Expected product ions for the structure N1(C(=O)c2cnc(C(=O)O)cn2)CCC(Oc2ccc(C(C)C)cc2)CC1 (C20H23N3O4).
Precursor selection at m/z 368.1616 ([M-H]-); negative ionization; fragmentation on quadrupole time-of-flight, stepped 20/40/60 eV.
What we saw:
106.0177;2.9 120.0579;2.9 133.0656;7.6 134.0734;4.5 135.0814;65.4 188.0829;6.0 296.1776;2.2 324.1730;100.0 368.1631;39.0
